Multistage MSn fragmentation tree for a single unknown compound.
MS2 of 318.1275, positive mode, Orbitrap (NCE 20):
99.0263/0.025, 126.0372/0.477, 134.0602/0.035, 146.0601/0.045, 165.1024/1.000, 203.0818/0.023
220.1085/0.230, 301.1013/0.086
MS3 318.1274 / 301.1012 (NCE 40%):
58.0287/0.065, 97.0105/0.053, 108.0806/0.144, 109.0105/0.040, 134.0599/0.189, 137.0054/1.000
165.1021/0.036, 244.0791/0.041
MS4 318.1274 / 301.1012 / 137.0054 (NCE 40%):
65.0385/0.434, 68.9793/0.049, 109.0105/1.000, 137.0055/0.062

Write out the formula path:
C16H20N3O2S+, minus H3N gives C16H17N2O2S+, minus C9H12N2O gives C7H5OS+
Adduct	[M+H]+
Formula	C16H19N3O2S
Smiles	CNC(=O)c1ccc(NC(=O)C(N)Cc2cccs2)c(C)c1
